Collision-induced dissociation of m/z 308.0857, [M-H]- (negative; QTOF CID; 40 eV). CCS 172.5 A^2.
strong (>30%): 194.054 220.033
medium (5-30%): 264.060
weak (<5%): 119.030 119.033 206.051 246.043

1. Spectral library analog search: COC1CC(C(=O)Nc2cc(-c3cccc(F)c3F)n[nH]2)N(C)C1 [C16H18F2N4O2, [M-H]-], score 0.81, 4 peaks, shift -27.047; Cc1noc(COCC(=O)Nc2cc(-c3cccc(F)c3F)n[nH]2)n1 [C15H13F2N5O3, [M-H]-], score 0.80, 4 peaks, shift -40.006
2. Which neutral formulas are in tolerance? C14H13F2N3O3 (+1.5 ppm), C11H18Cl2FN5 (+2.1 ppm), C8H14F2N7O2P (+4.9 ppm), C9H16FN5O4S (+7.4 ppm), C9H19F4N3S2 (-8.7 ppm); 48 CHNOPSFCl formulas within 10 ppm
3. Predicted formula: C14H13F2N3O3
4. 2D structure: O=C(Nc1cc(-c2c(F)cccc2F)[nH]n1)C1COCCO1
